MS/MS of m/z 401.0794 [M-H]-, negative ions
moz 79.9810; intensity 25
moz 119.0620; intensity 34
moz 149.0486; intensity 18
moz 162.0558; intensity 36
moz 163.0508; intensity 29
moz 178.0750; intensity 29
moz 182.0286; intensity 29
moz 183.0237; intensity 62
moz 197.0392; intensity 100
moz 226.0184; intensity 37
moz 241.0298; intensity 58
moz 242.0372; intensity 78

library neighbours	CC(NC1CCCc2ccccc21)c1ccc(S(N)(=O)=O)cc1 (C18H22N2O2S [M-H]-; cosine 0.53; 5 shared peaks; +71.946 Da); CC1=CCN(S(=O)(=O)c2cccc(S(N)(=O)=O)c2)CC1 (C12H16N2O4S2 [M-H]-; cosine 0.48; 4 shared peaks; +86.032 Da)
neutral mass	402.0861
candidate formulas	C17H17F3N2O4S (+1.4 ppm), C12H24Cl2F3N2O3P (+3.3 ppm), C17H23ClN2O3S2 (+7.0 ppm), C15H25ClFO5PS (+8.4 ppm); 224 CHNOPSFCl formulas within 10 ppm
formula	C17H17F3N2O4S
fragments	226.0184 C9H8NO4S-, 197.0392 C8H9N2O2S-, 162.0558 C9H8NO2-
groups	ester, methoxy, aniline nitrogen, sulfonamide, benzene ring, trifluoromethyl
smiles	COC(=O)c1cc(S(N)(=O)=O)ccc1N(C)Cc1ccccc1C(F)(F)F
instrument	Bruker timsTOF Pro 2
collision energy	40 eV
ccs	195.0
